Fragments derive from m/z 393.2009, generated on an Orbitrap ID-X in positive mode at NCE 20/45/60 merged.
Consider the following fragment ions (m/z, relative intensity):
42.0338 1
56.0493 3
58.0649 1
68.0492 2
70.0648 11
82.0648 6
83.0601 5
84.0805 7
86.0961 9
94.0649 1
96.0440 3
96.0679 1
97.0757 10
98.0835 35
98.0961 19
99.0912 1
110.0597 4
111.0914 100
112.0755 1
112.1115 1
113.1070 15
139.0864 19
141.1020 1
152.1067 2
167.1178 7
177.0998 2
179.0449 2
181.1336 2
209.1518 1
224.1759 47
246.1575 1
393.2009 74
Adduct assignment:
[M+Na]+
Anyone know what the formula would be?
C19H26N6O2
Structure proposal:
C1CCN(C(=O)CN2CCN(Cc3nc(-c4ccccn4)no3)CC2)CC1
